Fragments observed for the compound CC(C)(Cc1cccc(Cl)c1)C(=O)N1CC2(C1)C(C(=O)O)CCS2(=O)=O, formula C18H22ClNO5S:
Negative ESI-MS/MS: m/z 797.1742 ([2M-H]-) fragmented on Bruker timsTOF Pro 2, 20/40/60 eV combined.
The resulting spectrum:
<mz_array>288.1164 290.1307 332.1055 398.0840 797.1710</mz_array>
<intensity_array>192 312 110 1000 47</intensity_array>
<ann>"C17H19ClNO-" "C17H21ClNO-" "C18H19ClNO3-" "C18H21ClNO5S-" ""</ann>
